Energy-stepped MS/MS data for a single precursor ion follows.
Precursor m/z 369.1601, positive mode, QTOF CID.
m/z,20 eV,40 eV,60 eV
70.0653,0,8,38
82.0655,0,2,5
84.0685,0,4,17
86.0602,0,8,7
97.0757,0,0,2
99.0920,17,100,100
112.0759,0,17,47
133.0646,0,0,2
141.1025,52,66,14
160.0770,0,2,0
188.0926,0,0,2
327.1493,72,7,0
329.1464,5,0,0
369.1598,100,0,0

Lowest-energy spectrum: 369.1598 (C16H25N4O4S+) on top. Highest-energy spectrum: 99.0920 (C5H11N2+) on top.
Adduct	[M+H]+
Fragments	327.1493 C14H23N4O3S+; 141.1025 C7H13N2O+; 112.0759 C6H10NO+; 99.0920 C5H11N2+; 84.0685 C4H8N2+; 70.0653 C4H8N+
Formula	C16H24N4O4S
Smiles	NS(=O)(=O)c1cc(C)c(C)c(NC(=O)CN2CCN(C(C)=O)CC2)c1
